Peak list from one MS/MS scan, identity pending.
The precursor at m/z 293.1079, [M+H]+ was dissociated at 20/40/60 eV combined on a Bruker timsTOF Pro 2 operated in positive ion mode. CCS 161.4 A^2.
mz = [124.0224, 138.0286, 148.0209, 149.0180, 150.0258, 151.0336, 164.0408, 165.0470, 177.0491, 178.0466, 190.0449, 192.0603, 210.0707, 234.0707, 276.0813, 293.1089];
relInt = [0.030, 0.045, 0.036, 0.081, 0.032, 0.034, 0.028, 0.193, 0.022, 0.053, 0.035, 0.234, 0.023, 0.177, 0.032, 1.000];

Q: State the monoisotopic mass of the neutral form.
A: 292.0994
Q: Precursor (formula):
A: C13H17N4O2S+
Q: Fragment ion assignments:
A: 234.0707 C11H12N3OS+, 192.0603 C9H10N3S+, 149.0180 C7H5N2S+
Q: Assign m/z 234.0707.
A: C11H12N3OS+
Q: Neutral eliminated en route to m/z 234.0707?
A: C2H5NO
Q: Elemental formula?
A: C13H16N4O2S
Q: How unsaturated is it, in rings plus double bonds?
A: 8
Q: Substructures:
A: amide; aniline nitrogen; morpholine; thiophene; pyrimidine
Q: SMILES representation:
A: c1nc(N2CCOCC2CC(N)=O)c2scc(C)c2n1
Q: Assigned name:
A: 2-(4-{7-methylthieno[3,2-d]pyrimidin-4-yl}morpholin-3-yl)acetamide
